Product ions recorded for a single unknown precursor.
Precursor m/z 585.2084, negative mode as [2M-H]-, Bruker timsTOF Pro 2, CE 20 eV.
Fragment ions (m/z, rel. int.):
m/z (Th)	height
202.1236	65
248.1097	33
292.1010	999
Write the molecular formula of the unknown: C15H19NO3S
Proper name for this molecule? 3-[3-(3-methylphenyl)propanamido]thiolane-3-carboxylic acid
Translate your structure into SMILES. Cc1cccc(CCC(=O)NC2(C(=O)O)CCSC2)c1
